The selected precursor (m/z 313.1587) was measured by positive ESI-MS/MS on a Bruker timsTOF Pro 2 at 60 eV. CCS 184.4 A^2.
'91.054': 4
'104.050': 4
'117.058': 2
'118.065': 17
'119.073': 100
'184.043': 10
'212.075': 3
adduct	[M+H]+
neutral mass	312.1508
candidate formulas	C15H24N2O3S (+2.1 ppm), C9H25N6O2PS (+5.4 ppm), C14H27Cl2FN2 (-6.8 ppm), C17H25ClO3 (+7.1 ppm), C15H27ClF2S (+7.7 ppm); 35 CHNOPSFCl formulas within 10 ppm
formula	C15H24N2O3S
fragments	184.043 C8H10NO2S+; 119.073 C8H9N+; 118.065 C8H8N+
name	N-tert-butyl-2-{[4-(ethanesulfonyl)phenyl](methyl)amino}acetamide
smiles	CCS(=O)(=O)c1ccc(N(C)CC(=O)NC(C)(C)C)cc1
